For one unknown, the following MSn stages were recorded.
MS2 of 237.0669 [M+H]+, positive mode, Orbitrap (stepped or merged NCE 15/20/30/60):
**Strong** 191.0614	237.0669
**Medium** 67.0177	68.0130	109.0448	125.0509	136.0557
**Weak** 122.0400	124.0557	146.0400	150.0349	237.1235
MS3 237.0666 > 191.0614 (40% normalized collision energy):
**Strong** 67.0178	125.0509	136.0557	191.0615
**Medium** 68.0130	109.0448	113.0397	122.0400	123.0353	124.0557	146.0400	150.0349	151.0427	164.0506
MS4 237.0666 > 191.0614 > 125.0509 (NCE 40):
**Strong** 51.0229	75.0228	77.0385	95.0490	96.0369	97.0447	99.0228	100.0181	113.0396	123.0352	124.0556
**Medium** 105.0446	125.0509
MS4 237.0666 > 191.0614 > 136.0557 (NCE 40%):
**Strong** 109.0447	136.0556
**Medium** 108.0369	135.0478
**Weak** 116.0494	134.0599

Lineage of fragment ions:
C11H10FN2O3+ -(CH2O2)-> C10H8FN2O+ -(C2HNO)-> C8H7FN+
Q: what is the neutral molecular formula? C11H9FN2O3. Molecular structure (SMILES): O=C(O)Cc1cc(=O)n(-c2ccc(F)cc2)[nH]1.
